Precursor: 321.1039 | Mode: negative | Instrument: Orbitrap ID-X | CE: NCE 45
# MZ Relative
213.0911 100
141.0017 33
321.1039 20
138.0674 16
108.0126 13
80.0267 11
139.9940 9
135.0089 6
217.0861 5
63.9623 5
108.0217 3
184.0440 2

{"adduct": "[M-H]-", "formula": "C14H18N4O3S", "smiles": "Cn1nc(C)cc1NC(=O)c1ccc(S(=O)(=O)N(C)C)cc1"}
